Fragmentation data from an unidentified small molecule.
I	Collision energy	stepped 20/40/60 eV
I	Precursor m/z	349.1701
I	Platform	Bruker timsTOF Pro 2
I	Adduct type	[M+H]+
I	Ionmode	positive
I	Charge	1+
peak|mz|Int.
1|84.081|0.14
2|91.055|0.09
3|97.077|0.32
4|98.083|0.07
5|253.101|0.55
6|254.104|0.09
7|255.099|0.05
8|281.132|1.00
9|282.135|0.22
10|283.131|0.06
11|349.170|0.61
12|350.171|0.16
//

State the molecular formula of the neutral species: C17H24N4O2S. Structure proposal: Cc1ccc(S(=O)(=O)N2CCN(CCCn3ccnc3)CC2)cc1.
